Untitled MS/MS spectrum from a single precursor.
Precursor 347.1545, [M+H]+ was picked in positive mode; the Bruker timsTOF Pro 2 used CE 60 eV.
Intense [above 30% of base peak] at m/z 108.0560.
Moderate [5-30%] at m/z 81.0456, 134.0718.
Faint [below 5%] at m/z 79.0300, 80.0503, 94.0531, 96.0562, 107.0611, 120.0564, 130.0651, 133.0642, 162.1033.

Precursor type [M+H]+; M(neutral) = 347.1545 - 1.0073 = 346.1472 Da.
formula_candidates=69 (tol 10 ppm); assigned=C17H22N4O2S; error=+2.5 ppm; rdbe=9
Peak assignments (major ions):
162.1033 C9H12N3+, loss of C8H11NO2S
134.0718 C7H8N3+, loss of C10H15NO2S
120.0564 C6H6N3+, loss of C11H17NO2S
108.0560 C5H6N3+, loss of C12H17NO2S
107.0611 C6H7N2+, loss of C11H16N2O2S
81.0456 C4H5N2+, loss of C13H18N2O2S
Which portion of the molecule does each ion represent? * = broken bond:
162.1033 *C1CCN(c2cccnn2)CC1
81.0456 *c1cccnn1
Final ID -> CCS(=O)(=O)c1ccccc1NC1CCN(c2cccnn2)CC1 | C17H22N4O2S
